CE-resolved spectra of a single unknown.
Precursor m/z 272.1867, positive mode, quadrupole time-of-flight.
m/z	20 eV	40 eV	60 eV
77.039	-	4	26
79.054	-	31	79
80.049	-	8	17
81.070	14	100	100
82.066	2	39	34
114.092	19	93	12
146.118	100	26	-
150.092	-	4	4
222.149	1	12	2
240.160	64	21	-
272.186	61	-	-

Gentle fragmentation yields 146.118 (C7H16NO2+) as the main ion, while stronger fragmentation makes 81.070 (C6H9+) the main ion.
- Which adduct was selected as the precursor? [M+H]+
- Major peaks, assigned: 240.160 C13H22NO3+; 222.149 C13H20NO2+; 146.118 C7H16NO2+; 114.092 C6H12NO+; 82.066 C5H8N+; 81.070 C6H9+; 80.049 C5H6N+; 79.054 C6H7+
- Molecular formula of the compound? C14H25NO4
- Elucidated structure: COCC1CC(OC)CN1C(=O)C1CCC(O)CC1
- Name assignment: 4-[(2S,4S)-4-methoxy-2-(methoxymethyl)pyrrolidine-1-carbonyl]cyclohexan-1-ol
